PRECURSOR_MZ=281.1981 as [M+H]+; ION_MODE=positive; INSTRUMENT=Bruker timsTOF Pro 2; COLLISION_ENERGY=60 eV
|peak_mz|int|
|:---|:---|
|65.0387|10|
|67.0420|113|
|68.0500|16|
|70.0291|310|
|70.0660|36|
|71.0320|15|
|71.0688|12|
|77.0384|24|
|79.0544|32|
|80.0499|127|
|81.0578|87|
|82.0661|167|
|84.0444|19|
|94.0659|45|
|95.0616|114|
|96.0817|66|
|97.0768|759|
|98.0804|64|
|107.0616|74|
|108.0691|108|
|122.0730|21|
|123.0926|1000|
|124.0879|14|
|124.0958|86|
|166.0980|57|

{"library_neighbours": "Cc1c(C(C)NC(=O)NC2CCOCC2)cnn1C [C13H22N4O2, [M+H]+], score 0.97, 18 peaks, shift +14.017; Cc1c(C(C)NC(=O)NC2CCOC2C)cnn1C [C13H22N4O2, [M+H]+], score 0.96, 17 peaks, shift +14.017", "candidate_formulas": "C12H29N2O3P (-2.7 ppm), C14H24N4O2 (+3.2 ppm), C13H29ClN2O2 (-3.3 ppm); 8 CHNOPSFCl formulas within 10 ppm", "formula": "C14H24N4O2", "fragments": "123.0926 C7H11N2+; 108.0691 C6H8N2+; 97.0768 C5H9N2+; 95.0616 C5H7N2+; 82.0661 C5H8N+; 80.0499 C5H6N+; 70.0291 C3H4NO+; 67.0420 C4H5N+", "smiles": "Cc1c(C(C)NC(=O)N2CCCOC(C)C2)cnn1C"}
